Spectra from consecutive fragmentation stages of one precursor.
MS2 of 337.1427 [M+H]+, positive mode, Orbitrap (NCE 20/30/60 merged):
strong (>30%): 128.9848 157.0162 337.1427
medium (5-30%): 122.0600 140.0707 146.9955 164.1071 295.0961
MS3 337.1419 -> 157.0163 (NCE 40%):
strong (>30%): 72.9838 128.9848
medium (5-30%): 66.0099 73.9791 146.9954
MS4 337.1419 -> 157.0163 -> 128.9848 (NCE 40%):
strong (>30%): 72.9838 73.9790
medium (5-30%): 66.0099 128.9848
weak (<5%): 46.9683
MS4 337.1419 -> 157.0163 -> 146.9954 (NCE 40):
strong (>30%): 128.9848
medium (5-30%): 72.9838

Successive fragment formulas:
C16H22ClN4O2+ -(C10H16N2O)-> C6H6ClN2O+ -(C2H4)-> C4H2ClN2O+
FORMULA	C16H21ClN4O2
SMILES	CCn1ncc(Cl)c1C(=O)N1CCCC1c1cc(C(C)C)no1
NAME	5-[1-(4-CHLORO-1-ETHYL-1H-PYRAZOLE-5-CARBONYL)PYRROLIDIN-2-YL]-3-(PROPAN-2-YL)-1,2-OXAZOLE
